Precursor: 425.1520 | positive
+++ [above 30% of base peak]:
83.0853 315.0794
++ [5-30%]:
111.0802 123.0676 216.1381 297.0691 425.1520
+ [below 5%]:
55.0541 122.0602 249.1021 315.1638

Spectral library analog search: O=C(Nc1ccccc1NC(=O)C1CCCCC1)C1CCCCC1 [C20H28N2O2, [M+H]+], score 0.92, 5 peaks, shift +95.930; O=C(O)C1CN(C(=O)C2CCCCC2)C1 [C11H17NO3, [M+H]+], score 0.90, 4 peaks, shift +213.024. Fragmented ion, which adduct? [M+H]+. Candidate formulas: C14H24N4O11 (+1.3 ppm), C16H26F5O5P (+2.2 ppm), C23H24N2O4S (-2.3 ppm), C21H23F3N2O2S (+3.5 ppm), C16H30ClN4O3PS (-4.1 ppm); 108 CHNOPSFCl formulas within 5 ppm. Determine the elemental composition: C23H24N2O4S. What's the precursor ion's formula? C23H25N2O4S+. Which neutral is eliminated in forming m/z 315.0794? C7H10O. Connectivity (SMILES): c1cc(OC)ccc1N(C(=O)C1CCCCC1)S(=O)(=O)c1cccc2cccnc12. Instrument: Orbitrap ID-X. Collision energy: NCE 20%.
